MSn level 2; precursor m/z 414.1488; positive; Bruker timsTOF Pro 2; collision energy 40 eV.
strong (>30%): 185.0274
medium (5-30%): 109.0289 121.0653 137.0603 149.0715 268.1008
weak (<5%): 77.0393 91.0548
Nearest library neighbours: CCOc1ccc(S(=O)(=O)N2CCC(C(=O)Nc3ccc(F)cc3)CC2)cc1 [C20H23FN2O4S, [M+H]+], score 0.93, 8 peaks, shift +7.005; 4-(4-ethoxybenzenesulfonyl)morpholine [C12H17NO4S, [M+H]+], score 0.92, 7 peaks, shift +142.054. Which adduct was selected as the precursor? [M+H]+. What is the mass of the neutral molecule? 413.1409. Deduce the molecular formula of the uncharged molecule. C21H23N3O4S. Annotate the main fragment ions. 268.1008 C13H18NO3S+; 185.0274 C8H9O3S+; 121.0653 C8H9O+. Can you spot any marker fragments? 77.0393 = phenyl. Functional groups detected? sulfonamide, benzene ring, piperidine. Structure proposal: CCOc1ccc(S(=O)(=O)N2CCCCC2c2nc(-c3ccccc3)no2)cc1.
